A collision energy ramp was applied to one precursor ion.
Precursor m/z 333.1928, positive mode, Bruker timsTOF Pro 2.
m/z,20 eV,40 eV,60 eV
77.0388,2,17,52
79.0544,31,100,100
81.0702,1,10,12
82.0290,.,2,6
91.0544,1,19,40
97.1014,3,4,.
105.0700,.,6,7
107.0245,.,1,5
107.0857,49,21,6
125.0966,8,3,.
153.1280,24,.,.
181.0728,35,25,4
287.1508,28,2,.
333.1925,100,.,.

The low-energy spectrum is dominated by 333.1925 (C17H25N4O3+), the high-energy spectrum by 79.0544 (C6H7+).
Adduct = [M+H]+
Fragments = 287.1508 C15H19N4O2+; 181.0728 C7H9N4O2+; 153.1280 C10H17O+; 107.0857 C8H11+; 91.0544 C7H7+; 81.0702 C6H9+; 79.0544 C6H7+; 77.0388 C6H5+
Formula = C17H24N4O3
Smiles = CCOC1CC(Nc2c(C#N)c(=O)n(C)c(=O)n2C)C12CCCC2
Name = 6-({3-ethoxyspiro[3.4]octan-1-yl}amino)-1,3-dimethyl-2,4-dioxo-1,2,3,4-tetrahydropyrimidine-5-carbonitrile
